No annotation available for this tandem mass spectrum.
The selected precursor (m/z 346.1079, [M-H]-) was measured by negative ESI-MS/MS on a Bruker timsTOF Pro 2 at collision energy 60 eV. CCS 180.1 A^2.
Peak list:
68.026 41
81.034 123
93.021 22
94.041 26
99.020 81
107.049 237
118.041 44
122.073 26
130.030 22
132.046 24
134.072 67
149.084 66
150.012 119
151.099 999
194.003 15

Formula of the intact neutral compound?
C16H18ClN5O2
Structural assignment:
O=C(CNC(=O)c1cccc(Cl)c1)N1CCCCC1c1nc[nH]n1
